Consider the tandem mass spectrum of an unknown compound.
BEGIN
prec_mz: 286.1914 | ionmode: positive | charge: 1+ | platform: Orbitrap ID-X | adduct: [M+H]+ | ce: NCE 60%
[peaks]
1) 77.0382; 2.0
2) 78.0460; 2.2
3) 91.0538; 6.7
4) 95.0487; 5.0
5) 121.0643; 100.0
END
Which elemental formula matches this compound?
C17H23N3O
Assigned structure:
COc1ccc(CN(CCN(C)C)c2ccccn2)cc1
Substance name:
Mepyramine
